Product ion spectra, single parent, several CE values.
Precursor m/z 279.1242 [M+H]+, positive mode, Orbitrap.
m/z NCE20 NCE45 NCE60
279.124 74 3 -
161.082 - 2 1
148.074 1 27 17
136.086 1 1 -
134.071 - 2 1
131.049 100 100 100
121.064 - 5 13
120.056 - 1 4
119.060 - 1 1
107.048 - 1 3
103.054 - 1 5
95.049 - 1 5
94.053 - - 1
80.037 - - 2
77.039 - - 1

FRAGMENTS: 148.074 C7H8N4+, 131.049 C9H7O+
FORMULA: C16H14N4O
SMILES: Cc1[nH]nc2ncc(NCc3ccc4occc4c3)cc12
